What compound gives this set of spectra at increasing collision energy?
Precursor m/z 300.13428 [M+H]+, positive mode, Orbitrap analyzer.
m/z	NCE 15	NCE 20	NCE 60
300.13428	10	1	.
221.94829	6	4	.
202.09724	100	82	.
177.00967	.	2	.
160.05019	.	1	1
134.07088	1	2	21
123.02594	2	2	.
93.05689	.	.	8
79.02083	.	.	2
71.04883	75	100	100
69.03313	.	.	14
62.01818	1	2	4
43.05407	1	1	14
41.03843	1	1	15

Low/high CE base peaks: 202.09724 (C11H12N3O+) / 71.04883 (C4H7O+).
FRAGMENTS	202.09724 C11H12N3O+, 134.07088 C7H8N3+, 71.04883 C4H7O+, 69.03313 C4H5O+, 43.05407 C3H7+, 41.03843 C3H5+
FORMULA	C16H17N3O3
SMILES	O=C(Nc1cccc(-c2noc(C3CCCO3)n2)c1)C1CC1
